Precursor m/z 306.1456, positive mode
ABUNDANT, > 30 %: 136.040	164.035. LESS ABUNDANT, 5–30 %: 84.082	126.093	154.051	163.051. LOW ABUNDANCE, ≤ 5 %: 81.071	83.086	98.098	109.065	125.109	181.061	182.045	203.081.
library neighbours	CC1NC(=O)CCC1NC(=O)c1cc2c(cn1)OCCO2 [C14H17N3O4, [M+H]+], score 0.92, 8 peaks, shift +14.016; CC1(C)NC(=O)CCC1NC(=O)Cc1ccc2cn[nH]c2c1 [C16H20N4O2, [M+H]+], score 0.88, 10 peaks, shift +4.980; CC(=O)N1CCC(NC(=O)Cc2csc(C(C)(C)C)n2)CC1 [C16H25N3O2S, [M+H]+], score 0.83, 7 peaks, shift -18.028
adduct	[M+H]+
neutral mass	305.1376
candidate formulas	C15H19N3O4 (+2.5 ppm), C18H18F3N (-2.7 ppm), C13H24NO5P (-2.9 ppm), C9H20N7O3P (+5.9 ppm); 26 CHNOPSFCl formulas within 10 ppm
formula	C15H19N3O4
rdbe	8
smiles	O=C1CCC(NC(=O)c2cc3c(cn2)OCCO3)C(C)(C)N1
name	N-(2,2-dimethyl-6-oxopiperidin-3-yl)-2H,3H-[1,4]dioxino[2,3-c]pyridine-7-carboxamide
instrument	Bruker timsTOF Pro 2
collision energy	40 eV
